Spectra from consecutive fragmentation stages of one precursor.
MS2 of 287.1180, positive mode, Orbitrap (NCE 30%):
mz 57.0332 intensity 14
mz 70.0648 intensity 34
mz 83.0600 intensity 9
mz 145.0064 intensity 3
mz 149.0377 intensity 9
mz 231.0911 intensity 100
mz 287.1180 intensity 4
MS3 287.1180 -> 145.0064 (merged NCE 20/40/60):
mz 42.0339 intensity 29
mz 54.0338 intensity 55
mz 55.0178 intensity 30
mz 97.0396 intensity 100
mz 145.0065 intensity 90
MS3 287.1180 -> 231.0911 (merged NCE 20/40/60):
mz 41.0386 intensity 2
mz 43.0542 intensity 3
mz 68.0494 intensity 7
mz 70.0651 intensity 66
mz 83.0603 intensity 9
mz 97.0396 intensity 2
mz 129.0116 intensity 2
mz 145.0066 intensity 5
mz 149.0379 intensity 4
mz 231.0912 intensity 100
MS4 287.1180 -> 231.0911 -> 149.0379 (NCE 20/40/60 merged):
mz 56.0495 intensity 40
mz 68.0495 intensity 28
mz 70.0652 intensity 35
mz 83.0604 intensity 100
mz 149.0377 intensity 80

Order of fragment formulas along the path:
C11H19N4O3S+ -(C7H14N2O)-> C4H5N2O2S+
C11H19N4O3S+ -(C3H4O)-> C8H15N4O2S+ -(C4H6N2)-> C4H9N2O2S+
{"adduct": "[M+H]+", "formula": "C11H18N4O3S", "smiles": "CCC(=O)N1CCC(NS(=O)(=O)c2ccnn2C)C1"}
